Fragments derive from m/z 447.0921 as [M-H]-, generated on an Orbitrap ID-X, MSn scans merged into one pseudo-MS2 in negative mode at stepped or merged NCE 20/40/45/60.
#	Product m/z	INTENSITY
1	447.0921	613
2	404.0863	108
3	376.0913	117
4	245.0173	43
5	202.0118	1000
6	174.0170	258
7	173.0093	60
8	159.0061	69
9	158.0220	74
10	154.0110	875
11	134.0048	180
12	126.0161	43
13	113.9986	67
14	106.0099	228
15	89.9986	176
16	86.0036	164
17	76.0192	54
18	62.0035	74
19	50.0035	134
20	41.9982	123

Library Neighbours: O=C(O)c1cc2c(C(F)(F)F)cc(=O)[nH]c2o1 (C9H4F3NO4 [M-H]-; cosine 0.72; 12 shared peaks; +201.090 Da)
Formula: C20H15F3N4O5
Precursor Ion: C20H14F3N4O5-
Diagnostic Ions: 41.9982 = cyanate
Smiles: CC1(c2ccc(CNC(=O)c3cc4c(C(F)(F)F)cc(=O)[nH]c4o3)cc2)NC(=O)NC1=O
